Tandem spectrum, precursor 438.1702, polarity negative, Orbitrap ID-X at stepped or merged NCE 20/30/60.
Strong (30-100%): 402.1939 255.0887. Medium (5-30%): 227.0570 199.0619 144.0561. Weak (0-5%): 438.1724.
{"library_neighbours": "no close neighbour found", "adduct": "[M+Cl]-", "candidate_formulas": "C23H25N5O2 (-0.1 ppm), C15H35ClN3O5P (+1.3 ppm), C20H34FNO2S2 (-1.7 ppm), C22H29NO6 (+3.3 ppm), C17H35F2NO3S2 (-4.6 ppm); 41 CHNOPSFCl formulas within 5 ppm", "formula": "C23H25N5O2", "fragments": "402.1939 C23H24N5O2-; 255.0887 C13H11N4O2-; 199.0619 C10H7N4O-", "neutral_losses": "ClH (hydrogen chloride) to 402.1939", "rdbe": "14", "smiles": "Cc1cc(C)c(N2CC(C(=O)NCc3ccnc(-n4ccnc4)c3)CC2=O)c(C)c1"}
